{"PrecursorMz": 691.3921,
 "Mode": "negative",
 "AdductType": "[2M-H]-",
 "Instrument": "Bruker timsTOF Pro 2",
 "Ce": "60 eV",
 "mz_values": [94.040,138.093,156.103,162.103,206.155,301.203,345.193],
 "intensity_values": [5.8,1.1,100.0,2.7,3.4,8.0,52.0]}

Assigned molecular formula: C18H26N4O3. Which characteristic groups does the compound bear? carboxylic acid, amide, piperidine. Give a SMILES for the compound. c1cnc(N2CCC(C(=O)N3CCCCC3CCC(=O)O)CC2)cn1. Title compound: 3-{1-[1-(pyrazin-2-yl)piperidine-4-carbonyl]piperidin-2-yl}propanoic acid.
